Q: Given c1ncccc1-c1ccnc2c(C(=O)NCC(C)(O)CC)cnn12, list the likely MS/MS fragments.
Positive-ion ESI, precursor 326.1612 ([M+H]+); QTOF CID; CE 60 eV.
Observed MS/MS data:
**less abundant (5-30%)** 167.049 / 156.056 / 129.045 / 116.050
**abundant (above 30% of base peak)** 223.062 [C12H7N4O+] / 195.067 [C11H7N4+] / 168.056 / 141.045
Collision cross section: 180.0
